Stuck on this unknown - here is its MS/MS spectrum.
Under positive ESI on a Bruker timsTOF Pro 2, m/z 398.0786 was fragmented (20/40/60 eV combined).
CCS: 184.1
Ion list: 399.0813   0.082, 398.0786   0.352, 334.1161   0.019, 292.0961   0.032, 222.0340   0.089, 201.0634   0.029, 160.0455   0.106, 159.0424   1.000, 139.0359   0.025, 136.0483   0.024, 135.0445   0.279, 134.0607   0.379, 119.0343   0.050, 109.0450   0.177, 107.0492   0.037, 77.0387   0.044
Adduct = [M+H]+
Formula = C17H14F3N3O3S
Groups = methoxy; benzene ring; trifluoromethyl
Smiles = COc1ccc(-c2nc(S(=O)(=O)Cc3ccc(C(F)(F)F)cc3)n[nH]2)cc1
